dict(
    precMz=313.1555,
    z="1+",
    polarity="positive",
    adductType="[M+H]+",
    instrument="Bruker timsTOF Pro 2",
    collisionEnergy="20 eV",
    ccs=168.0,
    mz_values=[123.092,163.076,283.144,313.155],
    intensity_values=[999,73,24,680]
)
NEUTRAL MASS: 312.1474
FORMULA: C18H20N2O3
FRAGMENTS: 163.076 C10H11O2+, 123.092 C7H11N2+
GROUPS: amide, methoxy, benzene ring, pyridine
SMILES: COc1ccc2c(c1)OCC(C(=O)N(C)Cc1ccccn1)C2
